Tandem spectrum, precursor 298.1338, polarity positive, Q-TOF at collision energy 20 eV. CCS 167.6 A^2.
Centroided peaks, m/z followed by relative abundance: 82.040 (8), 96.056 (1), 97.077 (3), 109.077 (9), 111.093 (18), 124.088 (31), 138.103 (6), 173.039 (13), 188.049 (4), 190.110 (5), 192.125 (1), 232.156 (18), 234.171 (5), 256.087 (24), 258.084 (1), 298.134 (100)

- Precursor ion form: [M+H]+
- Neutral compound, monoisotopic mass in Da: 297.1259
- What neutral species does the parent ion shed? C3H6 (propene) to 256.087
- Top-ranked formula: C12H19N5O2S
- What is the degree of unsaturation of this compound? 6
- Which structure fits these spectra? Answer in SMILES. Cc1nn(C)c(C)c1S(=O)(=O)Nc1ccn(C(C)C)n1
